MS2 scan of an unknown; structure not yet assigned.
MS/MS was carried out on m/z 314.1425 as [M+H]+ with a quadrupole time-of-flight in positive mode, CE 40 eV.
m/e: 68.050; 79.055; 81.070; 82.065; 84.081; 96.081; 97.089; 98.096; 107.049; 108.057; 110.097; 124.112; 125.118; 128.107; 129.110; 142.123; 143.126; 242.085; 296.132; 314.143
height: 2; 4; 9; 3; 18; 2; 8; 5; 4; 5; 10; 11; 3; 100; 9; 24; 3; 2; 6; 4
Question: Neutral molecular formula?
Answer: C15H23NO4S
Question: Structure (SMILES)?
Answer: COc1cccc(S(=O)(=O)CCN2CCCCC2CO)c1
Question: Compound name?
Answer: {1-[2-(3-methoxybenzenesulfonyl)ethyl]piperidin-2-yl}methanol
